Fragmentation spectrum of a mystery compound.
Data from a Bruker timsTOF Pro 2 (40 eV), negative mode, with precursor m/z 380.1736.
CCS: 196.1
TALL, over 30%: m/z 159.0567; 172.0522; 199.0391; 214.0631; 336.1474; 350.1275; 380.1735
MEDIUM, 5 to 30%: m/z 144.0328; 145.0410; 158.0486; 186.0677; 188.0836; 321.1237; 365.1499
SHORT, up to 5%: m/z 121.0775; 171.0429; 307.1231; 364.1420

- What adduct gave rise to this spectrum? [M-H]-
- What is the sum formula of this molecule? C20H23N5O3
- Which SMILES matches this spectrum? O=c1[nH]c(CN(C)C(=O)c2c3c(nn2C)C(C)OC(C)C3)nc2ccccc12
